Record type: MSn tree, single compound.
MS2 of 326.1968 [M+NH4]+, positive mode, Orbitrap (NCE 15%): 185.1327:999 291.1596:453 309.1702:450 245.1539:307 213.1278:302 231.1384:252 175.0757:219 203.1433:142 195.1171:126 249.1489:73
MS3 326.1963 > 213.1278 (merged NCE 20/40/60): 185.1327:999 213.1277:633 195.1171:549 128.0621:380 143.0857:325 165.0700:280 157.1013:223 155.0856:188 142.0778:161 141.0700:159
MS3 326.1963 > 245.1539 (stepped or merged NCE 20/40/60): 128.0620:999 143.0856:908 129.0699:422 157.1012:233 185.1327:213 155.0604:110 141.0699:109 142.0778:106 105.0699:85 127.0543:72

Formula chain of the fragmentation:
C17H28NO5+ -(C2H11NO4)-> C15H17O+
C17H28NO5+ -(CH7NO3)-> C16H21O2+
Formula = C17H24O5
Name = Inulicin
Smiles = C=C1C(=O)OC2CC(C)=C(C(C)CCCOC(C)=O)C(O)C12
